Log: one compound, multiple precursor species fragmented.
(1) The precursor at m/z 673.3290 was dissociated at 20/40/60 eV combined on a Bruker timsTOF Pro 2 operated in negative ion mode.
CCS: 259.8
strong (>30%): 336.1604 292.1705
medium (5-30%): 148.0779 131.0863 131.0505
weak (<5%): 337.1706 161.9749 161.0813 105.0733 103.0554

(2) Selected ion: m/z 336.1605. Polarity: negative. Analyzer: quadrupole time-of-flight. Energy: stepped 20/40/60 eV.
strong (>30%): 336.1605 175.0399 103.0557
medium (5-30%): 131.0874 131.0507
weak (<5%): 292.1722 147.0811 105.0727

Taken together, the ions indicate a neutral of 337.1681 from 673.3290 as [2M-H]-; 337.1678 from 336.1605 as [M-H]-.
1. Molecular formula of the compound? C21H23NO3
2. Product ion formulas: from the [M-H]- precursor, 175.0399 C10H7O3-, 131.0874 C10H11-, 131.0507 C9H7O-, 103.0557 C8H7-
3. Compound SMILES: Cc1cccc(CC2CN(C(=O)CC(C(=O)O)c3ccccc3)C2)c1
4. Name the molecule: 4-{3-[(3-methylphenyl)methyl]azetidin-1-yl}-4-oxo-2-phenylbutanoic acid
